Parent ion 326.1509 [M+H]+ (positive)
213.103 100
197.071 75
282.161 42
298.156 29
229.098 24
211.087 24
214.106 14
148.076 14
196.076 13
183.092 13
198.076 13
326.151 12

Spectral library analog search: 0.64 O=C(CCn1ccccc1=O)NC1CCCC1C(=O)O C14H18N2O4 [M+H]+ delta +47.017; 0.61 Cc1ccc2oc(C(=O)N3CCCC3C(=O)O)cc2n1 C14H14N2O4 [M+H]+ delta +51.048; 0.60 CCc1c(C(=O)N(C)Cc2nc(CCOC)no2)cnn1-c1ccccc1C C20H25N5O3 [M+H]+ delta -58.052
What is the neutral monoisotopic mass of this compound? 325.1426
Formulas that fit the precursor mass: C11H25ClN5O2P (+0.6 ppm), C18H19N3O3 (+3.0 ppm), C13H25F2N3S2 (-6.7 ppm); 37 CHNOPSFCl formulas within 10 ppm
Formula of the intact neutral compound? C18H19N3O3
Fragment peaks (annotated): 298.156 C17H20N3O2+, 282.161 C17H20N3O+, 213.103 C13H13N2O+, 211.087 C13H11N2O+, 197.071 C12H9N2O+, 196.076 C13H10NO+, 183.092 C12H11N2+
Inferred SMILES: N(C)(c1ccccc1)c1ccc(C(=O)N2CCCC2C(=O)O)cn1
What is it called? 1-{6-[methyl(phenyl)amino]pyridine-3-carbonyl}pyrrolidine-2-carboxylic acid
MS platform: Bruker timsTOF Pro 2
Which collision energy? 40 eV
CCS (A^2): 182.3
